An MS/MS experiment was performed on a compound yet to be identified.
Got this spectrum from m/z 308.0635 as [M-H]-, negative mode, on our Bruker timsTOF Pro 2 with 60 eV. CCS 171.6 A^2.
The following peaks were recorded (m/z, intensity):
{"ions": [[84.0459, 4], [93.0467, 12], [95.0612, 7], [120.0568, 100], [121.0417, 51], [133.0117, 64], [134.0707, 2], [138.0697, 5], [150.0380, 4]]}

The [M-H]- assignment implies a neutral mass of 308.0635 + 1.0073 = 309.0708 Da.
Mass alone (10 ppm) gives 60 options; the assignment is C14H16ClN3OS, error +1.7 ppm, RDBE 8.
Diagnostic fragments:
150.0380 C8H8NS-, loss of C6H7ClN2O
133.0117 C8H5S-, loss of C6H10ClN3O
120.0568 C6H6N3-, loss of C8H9ClOS
95.0612 C5H7N2-, loss of C9H8ClNOS
93.0467 C5H5N2-, loss of C9H10ClNOS
These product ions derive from O=C(CCc1c[nH]cn1)NC1CCCc2sc(Cl)cc21, molecular formula C14H16ClN3OS.
